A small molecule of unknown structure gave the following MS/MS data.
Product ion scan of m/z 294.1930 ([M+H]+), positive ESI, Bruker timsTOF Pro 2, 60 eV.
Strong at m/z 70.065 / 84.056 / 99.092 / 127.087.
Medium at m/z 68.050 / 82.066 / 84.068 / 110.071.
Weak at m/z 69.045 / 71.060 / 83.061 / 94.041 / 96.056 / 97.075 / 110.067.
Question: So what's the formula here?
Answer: C14H23N5O2
Question: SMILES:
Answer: CCC(C)n1nccc1NC(=O)C(C)N1CCNC(=O)C1
